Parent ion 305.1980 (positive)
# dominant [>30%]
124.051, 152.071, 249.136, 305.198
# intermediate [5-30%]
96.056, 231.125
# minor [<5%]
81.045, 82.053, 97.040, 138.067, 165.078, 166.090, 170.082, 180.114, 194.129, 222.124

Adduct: [M+H]+
Formula: C16H24N4O2
Fragments: 249.136 C12H17N4O2+; 231.125 C12H15N4O+; 152.071 C8H10NO2+; 124.051 C5H6N3O+; 96.056 C4H6N3+
Neutral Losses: C4H8 (butene) to 249.136
Smiles: CCC(C)n1ncc(NC(=O)c2cc(C(C)(C)C)on2)c1C
Name: N-[1-(butan-2-yl)-5-methyl-1H-pyrazol-4-yl]-5-tert-butyl-1,2-oxazole-3-carboxamide
Instrument: Bruker timsTOF Pro 2
Collision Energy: stepped 20/40/60 eV
Ccs: 185.6
